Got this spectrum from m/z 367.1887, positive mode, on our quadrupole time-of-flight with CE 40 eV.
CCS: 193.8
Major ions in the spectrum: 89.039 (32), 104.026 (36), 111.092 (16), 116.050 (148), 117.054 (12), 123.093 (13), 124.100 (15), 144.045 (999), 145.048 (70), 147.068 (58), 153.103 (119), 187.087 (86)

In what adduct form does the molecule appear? [M+H]+. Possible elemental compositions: C19H22N6O2 (+2.7 ppm), C11H26F4N6OS (-2.9 ppm), C12H27FN8S2 (+8.2 ppm); 59 CHNOPSFCl formulas within 10 ppm. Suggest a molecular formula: C19H22N6O2. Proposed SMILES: Cc1nn(C)c(C)c1C1COCCN1C(=O)c1ccc(-n2ccnn2)cc1. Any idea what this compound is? 4-[4-(1H-1,2,3-triazol-1-yl)benzoyl]-3-(1,3,5-trimethyl-1H-pyrazol-4-yl)morpholine.
